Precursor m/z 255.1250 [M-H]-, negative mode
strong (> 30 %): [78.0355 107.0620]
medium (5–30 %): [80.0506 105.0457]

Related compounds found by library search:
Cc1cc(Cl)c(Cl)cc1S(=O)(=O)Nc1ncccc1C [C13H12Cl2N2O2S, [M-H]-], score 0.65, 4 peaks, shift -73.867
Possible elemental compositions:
C14H16N4O (-0.5 ppm), C9H16F4N4 (+4.6 ppm), C12H21N2O2P (-7.0 ppm), C8H18F2N4O3 (-9.4 ppm); 14 CHNOPSFCl formulas within 10 ppm
Empirical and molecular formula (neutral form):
C14H16N4O
What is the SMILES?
Cc1ccnc(NCCNC(=O)c2cccnc2)c1
Which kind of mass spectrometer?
Bruker timsTOF Pro 2
CE:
60 eV
CCS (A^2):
164.5
